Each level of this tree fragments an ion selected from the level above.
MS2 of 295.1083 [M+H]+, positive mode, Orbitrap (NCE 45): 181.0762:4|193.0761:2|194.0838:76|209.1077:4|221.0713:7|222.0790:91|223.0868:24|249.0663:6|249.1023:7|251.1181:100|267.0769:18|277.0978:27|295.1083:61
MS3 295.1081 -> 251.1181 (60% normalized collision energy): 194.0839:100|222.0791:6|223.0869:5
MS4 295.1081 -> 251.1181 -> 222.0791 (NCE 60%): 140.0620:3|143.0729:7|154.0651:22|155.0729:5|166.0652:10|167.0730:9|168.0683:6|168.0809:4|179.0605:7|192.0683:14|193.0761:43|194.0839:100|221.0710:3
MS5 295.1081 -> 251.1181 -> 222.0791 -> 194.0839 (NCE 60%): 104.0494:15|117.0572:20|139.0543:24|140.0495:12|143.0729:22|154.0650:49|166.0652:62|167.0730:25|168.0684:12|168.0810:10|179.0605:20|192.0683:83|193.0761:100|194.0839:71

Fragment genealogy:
C17H15N2O3+ -(CO2)-> C16H15N2O+ -(C2H5)-> C14H10N2O+ -(CO)-> C13H10N2+
1. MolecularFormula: C17H14N2O3
2. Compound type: Quinoline carboxylic acids
3. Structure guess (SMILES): c1(C(=O)O)cn(CC)c2cc(-c3ccncc3)ccc2c1=O
4. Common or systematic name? Rosoxacin
